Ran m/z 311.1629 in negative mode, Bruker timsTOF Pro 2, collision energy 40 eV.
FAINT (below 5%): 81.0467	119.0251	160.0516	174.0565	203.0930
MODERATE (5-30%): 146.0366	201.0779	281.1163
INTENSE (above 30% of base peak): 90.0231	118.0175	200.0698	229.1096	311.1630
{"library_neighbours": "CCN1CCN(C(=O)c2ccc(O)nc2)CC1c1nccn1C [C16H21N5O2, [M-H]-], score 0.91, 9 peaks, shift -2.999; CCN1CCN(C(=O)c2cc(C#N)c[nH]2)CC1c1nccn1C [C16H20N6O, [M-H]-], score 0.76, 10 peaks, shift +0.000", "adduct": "[M-H]-", "formula": "C16H20N6O", "fragments": "281.1163 C14H13N6O-; 229.1096 C12H13N4O-; 200.0698 C10H8N4O-; 146.0366 C7H4N3O-; 90.0231 C5H2N2-", "smiles": "CCN1CCN(C(=O)c2c[nH]c(C#N)c2)CC1c1nccn1C", "name": "4-[4-ethyl-3-(1-methyl-1H-imidazol-2-yl)piperazine-1-carbonyl]-1H-pyrrole-2-carbonitrile"}
